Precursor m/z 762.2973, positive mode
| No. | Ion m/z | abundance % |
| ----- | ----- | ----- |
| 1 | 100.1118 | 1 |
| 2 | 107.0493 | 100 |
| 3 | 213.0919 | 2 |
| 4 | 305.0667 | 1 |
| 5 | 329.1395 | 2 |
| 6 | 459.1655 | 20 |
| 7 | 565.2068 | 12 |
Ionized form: [M+NH4]+
Predicted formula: C37H44O16
Peak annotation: 565.2068 C31H33O10+, 459.1655 C24H27O9+, 107.0493 C7H7O+
Key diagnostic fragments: 107.0493 = hydroxybenzyl
What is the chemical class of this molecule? Organooxygen compounds / Carbohydrates and carbohydrate conjugates
Structure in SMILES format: CC(=O)OC(C)C(O)(Cc1ccc(O)cc1)C(=O)OC(C)C(O)(Cc1ccc(O)cc1)C(=O)OCc1ccc(OC2OC(CO)C(O)C(O)C2O)cc1
MS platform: Orbitrap ID-X
Collision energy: NCE 15
